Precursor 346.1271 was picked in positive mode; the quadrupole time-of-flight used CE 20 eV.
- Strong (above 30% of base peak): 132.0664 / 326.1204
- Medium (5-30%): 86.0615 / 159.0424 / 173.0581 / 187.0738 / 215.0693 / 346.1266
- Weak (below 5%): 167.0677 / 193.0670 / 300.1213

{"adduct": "[M+H]+", "fragments": "326.1204 C16H18F2NO4+, 187.0738 C10H10F3+, 173.0581 C9H8F3+, 132.0664 C5H10NO3+, 86.0615 C4H8NO+", "neutral_losses": "FH (hydrogen fluoride) to 326.1204", "formula": "C16H18F3NO4", "rdbe": "7", "smiles": "CC(CC(=O)N1CCOCC1C(=O)O)c1ccccc1C(F)(F)F"}
